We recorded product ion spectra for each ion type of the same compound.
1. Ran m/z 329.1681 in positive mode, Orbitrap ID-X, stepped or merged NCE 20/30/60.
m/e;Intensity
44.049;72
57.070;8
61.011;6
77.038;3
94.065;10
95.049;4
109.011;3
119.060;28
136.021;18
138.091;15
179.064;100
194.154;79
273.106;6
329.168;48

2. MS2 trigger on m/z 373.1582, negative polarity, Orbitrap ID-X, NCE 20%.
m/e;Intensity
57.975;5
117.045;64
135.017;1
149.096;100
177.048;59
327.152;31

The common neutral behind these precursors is 328.1608 from 329.1681 as [M+H]+; 328.1600 from 373.1582 as [M+HCOO]-.
formula: C19H24N2OS
fragments: from the [M+H]+ precursor, 194.154 C12H20NO+; 179.064 C9H11N2S+; 138.091 C8H12NO+; 136.021 C7H6NS+; 44.049 C2H6N+
smiles: CC(C)(C)c1ccc(OCCNC(=S)Nc2ccccc2)cc1
